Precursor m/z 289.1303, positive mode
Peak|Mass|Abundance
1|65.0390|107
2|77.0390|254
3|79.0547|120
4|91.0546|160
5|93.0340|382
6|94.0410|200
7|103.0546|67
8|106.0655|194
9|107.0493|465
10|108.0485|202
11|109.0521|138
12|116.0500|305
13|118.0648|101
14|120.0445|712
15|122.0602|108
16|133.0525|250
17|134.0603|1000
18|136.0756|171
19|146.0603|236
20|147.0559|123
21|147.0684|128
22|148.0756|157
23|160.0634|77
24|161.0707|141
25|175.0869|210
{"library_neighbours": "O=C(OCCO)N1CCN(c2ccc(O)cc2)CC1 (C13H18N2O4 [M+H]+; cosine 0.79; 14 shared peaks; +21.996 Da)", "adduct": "[M+H]+", "formula": "C14H16N4O3", "fragments": "146.0603 C9H8NO+; 134.0603 C8H8NO+; 133.0525 C6H5N4+; 120.0445 C7H6NO+; 116.0500 C8H6N+; 107.0493 C7H7O+; 93.0340 C6H5O+; 77.0390 C6H5+", "diagnostic_ions": "77.0390 = phenyl", "smiles": "Cc1nc(C(=O)N2CCN(c3ccc(O)cc3)CC2)no1", "instrument": "Bruker timsTOF Pro 2", "collision_energy": "60 eV", "ccs": "172.0"}
